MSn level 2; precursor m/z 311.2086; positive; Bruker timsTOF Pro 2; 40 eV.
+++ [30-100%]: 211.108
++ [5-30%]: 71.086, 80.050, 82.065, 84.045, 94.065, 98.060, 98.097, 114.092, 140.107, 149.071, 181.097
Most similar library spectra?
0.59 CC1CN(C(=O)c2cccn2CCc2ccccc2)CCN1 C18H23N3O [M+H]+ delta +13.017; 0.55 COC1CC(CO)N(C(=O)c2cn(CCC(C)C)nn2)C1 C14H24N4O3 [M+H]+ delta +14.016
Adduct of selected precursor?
[M+H]+
Formulas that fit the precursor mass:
C15H26N4O3 (+2.7 ppm), C13H23FN8 (-5.3 ppm), C9H27N8O2P (+6.0 ppm); 13 CHNOPSFCl formulas within 10 ppm
Molecular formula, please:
C15H26N4O3
Molecular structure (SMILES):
C1(OC)CC(COC)N(C(=O)c2cn(CCC(C)C)nn2)C1
